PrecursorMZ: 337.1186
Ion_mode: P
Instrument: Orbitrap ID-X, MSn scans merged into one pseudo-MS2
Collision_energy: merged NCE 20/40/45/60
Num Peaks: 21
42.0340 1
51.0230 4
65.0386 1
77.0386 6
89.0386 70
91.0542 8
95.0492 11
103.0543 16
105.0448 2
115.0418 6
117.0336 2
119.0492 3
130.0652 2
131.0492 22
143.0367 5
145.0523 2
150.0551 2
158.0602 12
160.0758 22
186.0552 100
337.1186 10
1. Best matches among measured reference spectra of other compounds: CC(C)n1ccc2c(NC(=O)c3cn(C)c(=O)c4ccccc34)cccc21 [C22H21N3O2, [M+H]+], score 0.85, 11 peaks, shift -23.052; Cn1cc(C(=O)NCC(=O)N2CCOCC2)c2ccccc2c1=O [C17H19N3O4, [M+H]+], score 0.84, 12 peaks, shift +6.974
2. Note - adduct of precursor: [M+H]+
3. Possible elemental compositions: C11H18ClFN6O3 (+0.1 ppm), C19H16N2O4 (+0.9 ppm), C14H16F4N2O3 (+4.8 ppm); 38 CHNOPSFCl formulas within 5 ppm
4. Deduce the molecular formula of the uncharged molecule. C19H16N2O4
5. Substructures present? amide, benzene ring, pyridine
6. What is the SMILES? Cn1cc(C(=O)Nc2ccc3c(c2)OCCO3)c2ccccc2c1=O
7. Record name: CeMMEC1
